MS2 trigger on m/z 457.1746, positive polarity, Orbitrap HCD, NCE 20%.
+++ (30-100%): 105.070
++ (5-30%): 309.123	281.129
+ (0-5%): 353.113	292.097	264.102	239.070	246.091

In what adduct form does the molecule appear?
[M+H]+
Formula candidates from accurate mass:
C13H27F3N4O10 (-1.3 ppm), C27H24N2O5 (-2.6 ppm), C33H22F2 (-3.6 ppm), C28H28N2S2 (-4.5 ppm); 131 CHNOPSFCl formulas within 5 ppm
Formula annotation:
C27H24N2O5
Main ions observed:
353.113 C19H17N2O5+; 309.123 C18H17N2O3+; 292.097 C18H14NO3+; 281.129 C17H17N2O2+; 105.070 C8H9+
Which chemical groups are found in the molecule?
carboxylic acid; carbamate; benzene ring
2D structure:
Cc1noc(-c2ccc(-c3ccc(CC(=O)O)cc3)cc2)c1NC(=O)OC(C)c1ccccc1
